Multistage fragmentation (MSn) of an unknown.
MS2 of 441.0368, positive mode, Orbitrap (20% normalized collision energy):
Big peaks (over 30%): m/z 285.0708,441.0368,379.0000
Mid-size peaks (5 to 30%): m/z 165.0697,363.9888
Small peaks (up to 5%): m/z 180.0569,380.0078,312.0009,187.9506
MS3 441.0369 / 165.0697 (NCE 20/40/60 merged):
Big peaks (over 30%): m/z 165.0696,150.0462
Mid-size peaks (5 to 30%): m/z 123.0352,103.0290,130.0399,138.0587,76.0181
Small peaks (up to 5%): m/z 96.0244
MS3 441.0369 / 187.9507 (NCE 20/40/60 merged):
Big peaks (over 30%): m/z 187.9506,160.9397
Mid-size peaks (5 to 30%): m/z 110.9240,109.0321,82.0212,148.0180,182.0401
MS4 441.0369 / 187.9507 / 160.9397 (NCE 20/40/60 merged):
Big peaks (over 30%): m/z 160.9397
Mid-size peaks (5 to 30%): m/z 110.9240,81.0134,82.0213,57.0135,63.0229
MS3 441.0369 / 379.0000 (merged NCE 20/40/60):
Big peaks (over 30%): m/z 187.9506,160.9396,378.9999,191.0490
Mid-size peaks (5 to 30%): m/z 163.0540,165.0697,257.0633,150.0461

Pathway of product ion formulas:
C17H16BrF2N4O3+, minus C11H12FN3O3 gives C6H4BrFN+, minus CHN gives C5H3BrF+
C17H16BrF2N4O3+, minus C2H6O2 gives C15H10BrF2N4O+
ADDUCT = [M+H]+
FORMULA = C17H15BrF2N4O3
CLASS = Benzene and substituted derivatives / Benzoic acids and derivatives
SMILES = Cn1cnc2c(F)c(Nc3ccc(Br)cc3F)c(C(=O)NOCCO)cc21
NAME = Binimetinib
